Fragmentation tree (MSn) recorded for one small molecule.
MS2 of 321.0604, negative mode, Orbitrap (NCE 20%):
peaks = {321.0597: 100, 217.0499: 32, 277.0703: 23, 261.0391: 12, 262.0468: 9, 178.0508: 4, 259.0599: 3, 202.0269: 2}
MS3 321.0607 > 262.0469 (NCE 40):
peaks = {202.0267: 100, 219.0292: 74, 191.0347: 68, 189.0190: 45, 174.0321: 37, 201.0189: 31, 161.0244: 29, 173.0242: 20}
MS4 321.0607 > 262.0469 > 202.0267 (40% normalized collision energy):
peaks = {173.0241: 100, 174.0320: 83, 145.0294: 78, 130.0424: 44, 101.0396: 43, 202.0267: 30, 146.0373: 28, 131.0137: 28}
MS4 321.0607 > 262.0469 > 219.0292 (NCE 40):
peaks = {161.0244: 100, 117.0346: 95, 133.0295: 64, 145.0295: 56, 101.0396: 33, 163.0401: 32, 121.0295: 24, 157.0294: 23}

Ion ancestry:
C15H13O8- -(C2H3O2)-> C13H10O6- -(C2H4O2)-> C11H6O4-
C15H13O8- -(C2H3O2)-> C13H10O6- -(C2H3O)-> C11H7O5-
What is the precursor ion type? [M-H]-
Which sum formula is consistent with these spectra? C15H14O8
Molecule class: 1-benzopyrans
Deduced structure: COC(=O)c1c(O)c(O)cc2oc3c(c(=O)c12)COC(C)(O)C3
